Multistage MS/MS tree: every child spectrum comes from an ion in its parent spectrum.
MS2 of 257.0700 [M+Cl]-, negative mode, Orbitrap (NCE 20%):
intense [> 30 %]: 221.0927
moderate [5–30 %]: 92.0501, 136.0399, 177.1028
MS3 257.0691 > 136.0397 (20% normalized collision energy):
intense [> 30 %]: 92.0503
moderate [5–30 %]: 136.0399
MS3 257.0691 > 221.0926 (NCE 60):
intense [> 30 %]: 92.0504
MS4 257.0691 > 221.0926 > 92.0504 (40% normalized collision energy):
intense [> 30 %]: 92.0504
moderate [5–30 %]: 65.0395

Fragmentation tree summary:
C11H14ClN2O3- -(C4H8ClNO)-> C7H6NO2-
C11H14ClN2O3- -(ClH)-> C11H13N2O3- -(C5H7NO3)-> C6H6N-
1. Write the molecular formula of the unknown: C11H14N2O3
2. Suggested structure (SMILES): c1cc(C(=O)O)ccc1NC(=O)NC(C)C
